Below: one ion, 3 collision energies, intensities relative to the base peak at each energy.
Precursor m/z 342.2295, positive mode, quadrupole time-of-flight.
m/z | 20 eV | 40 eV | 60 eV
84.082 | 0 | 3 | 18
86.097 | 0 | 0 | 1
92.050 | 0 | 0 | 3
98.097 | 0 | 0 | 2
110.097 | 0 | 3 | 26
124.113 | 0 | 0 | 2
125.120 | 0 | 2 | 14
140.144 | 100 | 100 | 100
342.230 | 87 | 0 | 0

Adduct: [M+H]+
Formula: C19H27N5O
Smiles: CC(C)C(C(=O)Nc1cnn(Cc2ccccn2)c1)N1CCCCC1
